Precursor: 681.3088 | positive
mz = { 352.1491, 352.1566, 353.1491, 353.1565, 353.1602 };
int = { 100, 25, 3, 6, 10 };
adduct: [2M+Na]+
formula: C17H22F3NO2
instrument: Bruker timsTOF Pro 2
collision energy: 40 eV
